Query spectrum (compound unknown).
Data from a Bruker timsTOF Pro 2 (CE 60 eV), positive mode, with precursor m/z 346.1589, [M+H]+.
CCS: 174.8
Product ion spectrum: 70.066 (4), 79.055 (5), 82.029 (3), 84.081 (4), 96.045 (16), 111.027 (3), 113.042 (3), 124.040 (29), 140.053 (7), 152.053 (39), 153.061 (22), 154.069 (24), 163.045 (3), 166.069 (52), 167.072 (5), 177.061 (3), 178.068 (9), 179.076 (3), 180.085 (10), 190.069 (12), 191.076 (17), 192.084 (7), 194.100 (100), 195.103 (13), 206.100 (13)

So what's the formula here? C18H23N3O2S
Any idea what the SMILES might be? Cc1cc(CC(=O)N2CCCC(c3nc4c(s3)CCCC4)C2)no1
Best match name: 2-(5-methyl-1,2-oxazol-3-yl)-1-[3-(4,5,6,7-tetrahydro-1,3-benzothiazol-2-yl)piperidin-1-yl]ethan-1-one
